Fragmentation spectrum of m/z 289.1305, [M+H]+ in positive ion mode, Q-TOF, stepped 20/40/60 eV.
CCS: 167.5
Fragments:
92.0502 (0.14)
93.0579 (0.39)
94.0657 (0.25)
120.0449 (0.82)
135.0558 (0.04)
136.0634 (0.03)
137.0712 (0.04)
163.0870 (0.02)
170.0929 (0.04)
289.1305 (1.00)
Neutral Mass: 288.1222
Formula: C14H16N4O3
Fragments: 170.0929 C7H12N3O2+; 137.0712 C7H9N2O+; 135.0558 C7H7N2O+; 120.0449 C7H6NO+; 94.0657 C6H8N+; 93.0579 C6H7N+; 92.0502 C6H6N+
Rdbe: 9
Name: N-[(3S,4S)-4-(1H-pyrazol-4-yloxy)oxolan-3-yl]-2-(pyridin-4-yl)acetamide
Smiles: O=C(Cc1ccncc1)NC1COCC1Oc1cn[nH]c1
